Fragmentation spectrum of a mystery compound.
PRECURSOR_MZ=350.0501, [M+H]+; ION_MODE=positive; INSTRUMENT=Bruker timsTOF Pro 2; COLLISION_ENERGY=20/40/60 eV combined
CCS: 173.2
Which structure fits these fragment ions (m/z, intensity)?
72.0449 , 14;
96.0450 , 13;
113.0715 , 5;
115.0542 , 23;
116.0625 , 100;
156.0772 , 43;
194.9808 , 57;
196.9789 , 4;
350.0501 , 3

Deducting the [M+H]+ adduct from the precursor gives 350.0501 - 1.0073 = 349.0428 Da.
Allowing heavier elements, C15H16BrN3O2 fits at +0.7 ppm (RDBE 9).
Main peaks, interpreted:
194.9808 C9H8Br+, loss of C6H9N3O2
156.0772 C6H10N3O2+, loss of C9H7Br
116.0625 C9H8+, loss of C6H9BrN3O2
115.0542 C9H7+, loss of C6H10BrN3O2
113.0715 C5H9N2O+, loss of C10H8BrNO
96.0450 C5H6NO+, loss of C10H11BrN2O
72.0449 C3H6NO+, loss of C12H11BrN2O
Substructures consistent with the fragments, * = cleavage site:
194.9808 *C1CCc2c(Br)cccc21
156.0772 *NC(=O)NCc1cc(C)no1
116.0625 *c1cccc2c1CCC2*
115.0542 *c1cccc2c1CCC2*
Assigned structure Cc1cc(CNC(=O)NC2CCc3c(Br)cccc32)on1; molecular formula C15H16BrN3O2.
